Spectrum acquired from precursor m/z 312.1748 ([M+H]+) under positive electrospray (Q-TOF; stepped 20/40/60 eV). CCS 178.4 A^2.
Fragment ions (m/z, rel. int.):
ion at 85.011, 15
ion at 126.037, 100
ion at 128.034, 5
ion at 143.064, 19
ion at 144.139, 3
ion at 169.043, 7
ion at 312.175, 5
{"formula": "C15H25N3O2S", "smiles": "Cc1nc(C(C)NC(=O)NCC2CCOC2C(C)C)cs1", "name": "1-[1-(2-methyl-1,3-thiazol-4-yl)ethyl]-3-{[2-(propan-2-yl)oxolan-3-yl]methyl}urea"}
